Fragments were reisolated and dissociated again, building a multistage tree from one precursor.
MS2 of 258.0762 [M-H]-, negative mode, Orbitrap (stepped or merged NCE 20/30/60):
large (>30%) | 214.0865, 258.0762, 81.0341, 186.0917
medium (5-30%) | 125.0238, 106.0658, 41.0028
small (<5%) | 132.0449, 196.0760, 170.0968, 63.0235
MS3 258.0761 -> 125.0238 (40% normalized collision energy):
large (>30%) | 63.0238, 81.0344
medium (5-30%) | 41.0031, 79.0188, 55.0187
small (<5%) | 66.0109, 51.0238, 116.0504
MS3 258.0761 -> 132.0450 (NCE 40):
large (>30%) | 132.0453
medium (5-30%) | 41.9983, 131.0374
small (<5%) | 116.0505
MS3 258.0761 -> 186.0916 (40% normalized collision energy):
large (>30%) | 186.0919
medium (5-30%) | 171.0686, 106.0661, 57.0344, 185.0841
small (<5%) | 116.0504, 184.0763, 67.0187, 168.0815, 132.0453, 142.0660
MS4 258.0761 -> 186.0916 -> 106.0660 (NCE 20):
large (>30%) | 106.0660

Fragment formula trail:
C14H12NO4- -(C6H6O3)-> C8H6NO-
C14H12NO4- -(C2O3)-> C12H12NO- -(C5H4O)-> C7H8N-
FORMULA: C14H13NO4
SMILES: Cc1cccc(C(=O)O)c1NC(=O)c1ccoc1C
